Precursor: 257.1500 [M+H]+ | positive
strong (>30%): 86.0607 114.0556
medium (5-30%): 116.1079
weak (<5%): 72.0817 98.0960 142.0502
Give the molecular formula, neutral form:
C12H20N2O4
Annotated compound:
4-[2-(2-methyl-1,4-oxazepan-4-yl)-2-oxoethyl]morpholin-3-one
Deduced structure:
C(C(=O)N1CCCOC(C)C1)N1CCOCC1=O
Instrument:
Bruker timsTOF Pro 2
Energy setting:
40 eV
CCS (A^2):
156.2
